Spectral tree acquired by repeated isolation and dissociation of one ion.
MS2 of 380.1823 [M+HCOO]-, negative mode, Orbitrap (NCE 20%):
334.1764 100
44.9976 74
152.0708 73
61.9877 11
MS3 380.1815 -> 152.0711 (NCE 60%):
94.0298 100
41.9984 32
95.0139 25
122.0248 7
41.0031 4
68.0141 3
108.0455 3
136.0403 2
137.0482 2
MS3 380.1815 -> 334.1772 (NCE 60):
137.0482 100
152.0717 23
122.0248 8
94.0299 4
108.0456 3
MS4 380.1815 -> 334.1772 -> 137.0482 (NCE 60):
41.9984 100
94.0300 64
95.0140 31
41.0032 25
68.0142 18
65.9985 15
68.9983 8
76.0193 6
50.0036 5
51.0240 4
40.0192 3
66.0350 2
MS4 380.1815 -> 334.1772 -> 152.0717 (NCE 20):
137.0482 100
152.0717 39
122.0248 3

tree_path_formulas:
C18H26N3O6- -(C10H16N2O4)-> C8H10NO2-
C18H26N3O6- -(CH2O2)-> C17H24N3O4- -(C10H17N2O2)-> C7H7NO2-
C18H26N3O6- -(CH2O2)-> C17H24N3O4- -(C9H14N2O2)-> C8H10NO2-
1. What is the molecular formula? C17H25N3O4
2. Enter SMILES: COc1cc(NC(=O)NC2CN(C3CCOCC3)C2)cc(OC)c1
